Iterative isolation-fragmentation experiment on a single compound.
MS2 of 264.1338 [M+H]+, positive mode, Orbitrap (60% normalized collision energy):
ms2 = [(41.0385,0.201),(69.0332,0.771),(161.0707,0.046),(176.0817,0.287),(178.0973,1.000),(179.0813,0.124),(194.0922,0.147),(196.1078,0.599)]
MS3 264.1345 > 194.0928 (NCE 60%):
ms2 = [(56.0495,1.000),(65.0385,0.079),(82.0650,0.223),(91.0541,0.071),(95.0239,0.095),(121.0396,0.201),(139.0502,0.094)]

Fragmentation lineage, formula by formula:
C13H18N3O3+ -(C4H6O)-> C9H12N3O2+
Identify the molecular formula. C13H17N3O3
Inferred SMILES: O=C(O)c1cc(C2CCN(C(=O)C3CC3)CC2)[nH]n1
